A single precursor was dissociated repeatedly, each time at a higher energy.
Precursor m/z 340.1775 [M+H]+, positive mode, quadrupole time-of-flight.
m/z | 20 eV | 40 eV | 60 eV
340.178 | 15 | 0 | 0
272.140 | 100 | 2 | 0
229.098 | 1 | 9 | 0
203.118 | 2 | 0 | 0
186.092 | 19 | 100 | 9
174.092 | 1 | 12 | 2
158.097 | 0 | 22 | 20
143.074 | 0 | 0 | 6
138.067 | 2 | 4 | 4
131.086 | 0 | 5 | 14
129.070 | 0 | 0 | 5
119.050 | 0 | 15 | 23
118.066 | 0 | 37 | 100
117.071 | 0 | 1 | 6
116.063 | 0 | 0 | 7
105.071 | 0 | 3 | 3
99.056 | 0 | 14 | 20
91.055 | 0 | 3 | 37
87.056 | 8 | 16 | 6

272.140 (C15H18N3O2+) rules the low-energy spectrum, and 118.066 (C8H8N+) rules the high-energy one.
- Assign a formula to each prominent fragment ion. 272.140 C15H18N3O2+; 186.092 C12H12NO+; 174.092 C11H12NO+; 158.097 C11H12N+; 118.066 C8H8N+; 99.056 C4H7N2O+; 91.055 C7H7+; 87.056 C3H7N2O+
- Provide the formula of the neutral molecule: C18H21N5O2
- Give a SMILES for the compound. Cc1ccc(-c2nc(CCNC(=O)NCCn3ccnc3)co2)cc1
